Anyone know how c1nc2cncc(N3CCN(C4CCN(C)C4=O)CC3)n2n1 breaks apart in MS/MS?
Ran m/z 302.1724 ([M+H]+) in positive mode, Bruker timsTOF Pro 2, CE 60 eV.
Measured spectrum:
70.066 | 0.353 / 81.045 | 0.223 / 82.040 | 0.557 / 93.045 | 0.259 / 94.064 | 0.205 / 95.059 | 0.202 /
98.061 | 0.934 / 107.061 | 0.255 / 109.052 | 1.000 / 109.076 | 0.175 / 111.091 | 0.302 / 120.056 | 0.251 /
121.052 | 0.434 / 135.067 | 0.173 / 162.078 | 0.657 / 187.072 | 0.290
